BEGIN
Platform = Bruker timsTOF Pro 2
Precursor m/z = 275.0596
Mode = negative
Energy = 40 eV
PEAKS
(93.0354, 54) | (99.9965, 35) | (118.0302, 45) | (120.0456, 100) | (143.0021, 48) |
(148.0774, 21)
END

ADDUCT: [M-H]-
NEUTRAL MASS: 276.0666
FORMULA: C14H13ClN2O2
FRAGMENTS: 143.0021 C5H4ClN2O-, 120.0456 C7H6NO-, 93.0354 C6H5O-
RDBE: 9
SMILES: O=C(NC1CCOc2ccccc21)c1cc(Cl)c[nH]1
